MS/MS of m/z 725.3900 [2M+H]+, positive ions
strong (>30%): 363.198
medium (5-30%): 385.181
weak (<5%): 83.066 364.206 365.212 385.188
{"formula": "C19H24F2N4O", "precursor_ion": "C38H49F4N8O2+", "smiles": "O=C(NCc1cnn(C)c1)N1CCC(CCc2ccc(F)cc2F)CC1", "instrument": "Bruker timsTOF Pro 2", "collision_energy": "20 eV", "ccs": "275.5"}
